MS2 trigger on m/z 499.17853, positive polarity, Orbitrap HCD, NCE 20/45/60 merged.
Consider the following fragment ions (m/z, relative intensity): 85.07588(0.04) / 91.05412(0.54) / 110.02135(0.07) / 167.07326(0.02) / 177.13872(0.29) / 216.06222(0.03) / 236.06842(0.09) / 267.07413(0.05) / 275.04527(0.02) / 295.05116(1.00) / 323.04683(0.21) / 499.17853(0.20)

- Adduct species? [M+H]+
- Neutral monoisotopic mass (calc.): 498.1701
- Precursor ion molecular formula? C26H26F3N4OS+
- MS2 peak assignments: 295.05116 C14H10F3N2S+, 177.13872 C11H17N2+, 91.05412 C7H7+
- Formula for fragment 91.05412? C7H7+
- Neutral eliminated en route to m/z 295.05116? C12H16N2O
- Is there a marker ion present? 91.05412 = benzyl/tropylium
- Anyone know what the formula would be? C26H25F3N4OS
- Rings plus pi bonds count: 15
- Does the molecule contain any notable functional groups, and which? amide, tertiary amine, thioether, benzene ring, piperazine, pyrimidine, trifluoromethyl
- Candidate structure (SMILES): O=C(CSc1nc2c(c(C(F)(F)F)n1)CCc1ccccc1-2)N1CCN(Cc2ccccc2)CC1
